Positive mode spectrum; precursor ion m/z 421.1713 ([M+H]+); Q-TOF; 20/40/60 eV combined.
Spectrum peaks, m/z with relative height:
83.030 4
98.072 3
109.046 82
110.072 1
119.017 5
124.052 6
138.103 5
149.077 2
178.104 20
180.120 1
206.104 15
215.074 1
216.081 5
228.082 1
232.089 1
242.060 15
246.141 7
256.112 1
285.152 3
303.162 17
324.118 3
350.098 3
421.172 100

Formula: C20H25FN4O3S
Smiles: Cc1cc(NC(=O)CN(Cc2cccc(F)c2)C2CC2)n(C2CCS(=O)(=O)C2)n1
